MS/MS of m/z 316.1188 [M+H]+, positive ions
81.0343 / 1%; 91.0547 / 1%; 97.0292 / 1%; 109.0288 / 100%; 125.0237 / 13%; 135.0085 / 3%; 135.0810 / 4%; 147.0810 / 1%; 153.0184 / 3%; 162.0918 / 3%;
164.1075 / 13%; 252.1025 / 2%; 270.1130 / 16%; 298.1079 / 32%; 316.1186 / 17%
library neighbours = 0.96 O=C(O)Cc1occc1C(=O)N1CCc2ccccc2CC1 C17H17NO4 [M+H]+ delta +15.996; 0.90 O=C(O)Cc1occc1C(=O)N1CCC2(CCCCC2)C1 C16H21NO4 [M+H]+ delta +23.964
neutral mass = 315.1107
candidate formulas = C17H17NO5 (+2.7 ppm), C11H18N5O4P (+6.0 ppm), C12H23F2NO2S2 (-7.3 ppm); 42 CHNOPSFCl formulas within 10 ppm
formula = C17H17NO5
rdbe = 10
groups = carboxylic acid; amide; methoxy; benzene ring; furan
name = 2-[3-(7-methoxy-1,2,3,4-tetrahydroisoquinoline-2-carbonyl)furan-2-yl]acetic acid
smiles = c1c(OC)ccc2c1CN(C(=O)c1ccoc1CC(=O)O)CC2
instrument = Bruker timsTOF Pro 2
collision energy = stepped 20/40/60 eV
